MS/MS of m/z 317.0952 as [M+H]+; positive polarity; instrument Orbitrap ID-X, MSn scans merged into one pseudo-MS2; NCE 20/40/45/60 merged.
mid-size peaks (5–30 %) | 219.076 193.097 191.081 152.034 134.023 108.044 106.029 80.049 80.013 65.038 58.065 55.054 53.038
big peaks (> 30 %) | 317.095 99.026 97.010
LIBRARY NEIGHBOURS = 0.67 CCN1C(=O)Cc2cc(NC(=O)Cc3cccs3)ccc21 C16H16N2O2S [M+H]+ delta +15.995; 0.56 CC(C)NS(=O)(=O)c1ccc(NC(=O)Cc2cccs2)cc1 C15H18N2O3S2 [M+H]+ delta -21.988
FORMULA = C16H16N2O3S
GROUPS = amide; lactam; benzene ring; thiophene
SMILES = CN1CCOc2ccc(NC(=O)Cc3cccs3)cc2C1=O
